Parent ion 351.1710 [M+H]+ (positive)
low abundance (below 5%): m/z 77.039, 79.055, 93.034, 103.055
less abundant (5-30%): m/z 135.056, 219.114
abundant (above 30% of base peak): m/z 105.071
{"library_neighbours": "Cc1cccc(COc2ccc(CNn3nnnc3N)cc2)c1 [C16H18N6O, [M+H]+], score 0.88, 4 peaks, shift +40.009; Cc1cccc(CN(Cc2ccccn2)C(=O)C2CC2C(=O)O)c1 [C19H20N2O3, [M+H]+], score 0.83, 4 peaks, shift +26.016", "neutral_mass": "350.1630", "formula": "C21H22N2O3", "smiles": "CC(c1ccccc1)c1nc(-c2ccc(OC3CCOCC3)cc2)no1", "name": "3-[4-(oxan-4-yloxy)phenyl]-5-(1-phenylethyl)-1,2,4-oxadiazole", "instrument": "Bruker timsTOF Pro 2", "collision_energy": "40 eV", "ccs": "194.3"}
